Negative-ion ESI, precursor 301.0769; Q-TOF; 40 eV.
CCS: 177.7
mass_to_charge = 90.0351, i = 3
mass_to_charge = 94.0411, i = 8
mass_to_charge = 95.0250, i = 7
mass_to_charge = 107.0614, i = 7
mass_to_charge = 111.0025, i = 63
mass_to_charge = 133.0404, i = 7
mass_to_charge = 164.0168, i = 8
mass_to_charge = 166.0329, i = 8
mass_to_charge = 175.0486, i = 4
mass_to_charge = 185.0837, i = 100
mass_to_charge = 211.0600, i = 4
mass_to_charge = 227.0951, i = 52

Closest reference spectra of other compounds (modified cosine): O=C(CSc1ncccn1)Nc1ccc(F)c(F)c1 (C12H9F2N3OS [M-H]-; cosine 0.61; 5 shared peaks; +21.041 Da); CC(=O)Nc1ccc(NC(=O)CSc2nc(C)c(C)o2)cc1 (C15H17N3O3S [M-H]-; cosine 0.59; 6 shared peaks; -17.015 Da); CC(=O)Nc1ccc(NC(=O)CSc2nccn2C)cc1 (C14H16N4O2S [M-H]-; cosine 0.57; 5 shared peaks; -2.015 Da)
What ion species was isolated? [M-H]-
Enter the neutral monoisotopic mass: 302.0837
Which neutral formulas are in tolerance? C14H14N4O2S (+1.4 ppm), C9H17F3N4S2 (-1.6 ppm), C13H18O6S (+5.8 ppm); 52 CHNOPSFCl formulas within 10 ppm
Chemical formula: C14H14N4O2S
What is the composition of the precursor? C14H13N4O2S-
What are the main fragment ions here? 166.0329 C8H8NOS-, 164.0168 C8H6NOS-, 133.0404 C7H5N2O-, 111.0025 C4H3N2S-, 107.0614 C6H7N2-
What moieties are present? amide; thioether; benzene ring; pyrimidine
Please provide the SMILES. N(C(C)=O)c1cccc(NC(=O)CSc2ncccn2)c1
Name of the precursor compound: N-(3-acetamidophenyl)-2-(pyrimidin-2-ylsulfanyl)acetamide
